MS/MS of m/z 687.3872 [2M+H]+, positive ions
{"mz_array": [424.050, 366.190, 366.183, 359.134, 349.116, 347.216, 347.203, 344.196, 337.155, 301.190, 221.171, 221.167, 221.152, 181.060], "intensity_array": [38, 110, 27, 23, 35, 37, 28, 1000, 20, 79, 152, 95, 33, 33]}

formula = C19H25N3O3
smiles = N(Cc1ccco1)C(=O)NCC(=O)NCC(C)(C)c1ccccc1C
instrument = Bruker timsTOF Pro 2
collision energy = 20 eV
